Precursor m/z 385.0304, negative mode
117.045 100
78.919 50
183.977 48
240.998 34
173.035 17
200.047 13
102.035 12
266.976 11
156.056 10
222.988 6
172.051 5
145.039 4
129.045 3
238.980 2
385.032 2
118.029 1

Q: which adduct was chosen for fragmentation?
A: [M-H]-
Q: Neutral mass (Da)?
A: 386.0378
Q: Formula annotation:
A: C17H15BrN4O2
Q: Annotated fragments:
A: 266.976 C10H8BrN2O2-; 240.998 C9H10BrN2O-; 200.047 C10H6N3O2-; 183.977 C7H7BrN-; 156.056 C9H6N3-; 117.045 C7H5N2-; 102.035 C7H4N-; 78.919 Br-
Q: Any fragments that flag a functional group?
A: 78.919 = bromide
Q: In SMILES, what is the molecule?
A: Brc1ccc(NC(=O)CNC(=O)c2cnn3ccccc23)c(C)c1
Q: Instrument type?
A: Bruker timsTOF Pro 2
Q: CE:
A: 40 eV
Q: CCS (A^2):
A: 187.2
